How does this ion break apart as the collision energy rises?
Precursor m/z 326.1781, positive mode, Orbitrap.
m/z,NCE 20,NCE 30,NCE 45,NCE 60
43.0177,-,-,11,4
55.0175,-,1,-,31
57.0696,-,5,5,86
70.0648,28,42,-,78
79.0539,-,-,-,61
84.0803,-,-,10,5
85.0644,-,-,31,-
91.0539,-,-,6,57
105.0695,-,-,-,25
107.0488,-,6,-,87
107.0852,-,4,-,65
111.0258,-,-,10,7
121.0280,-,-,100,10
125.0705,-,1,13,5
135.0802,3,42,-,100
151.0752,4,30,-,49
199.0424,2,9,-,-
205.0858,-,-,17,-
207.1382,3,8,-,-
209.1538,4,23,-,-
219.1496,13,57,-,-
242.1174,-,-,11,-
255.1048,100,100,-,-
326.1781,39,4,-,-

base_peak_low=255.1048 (C13H19O3S+); base_peak_high=135.0802 (C9H11O+)
adduct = [M+H]+
fragments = 255.1048 C13H19O3S+, 135.0802 C9H11O+, 107.0852 C8H11+, 105.0695 C8H9+, 91.0539 C7H7+, 70.0648 C4H8N+, 57.0696 C4H9+, 55.0175 C3H3O+
formula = C17H27NO3S
smiles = C1CCCN1S(=O)(=O)c1ccc(OCCCC)c(C(C)C)c1
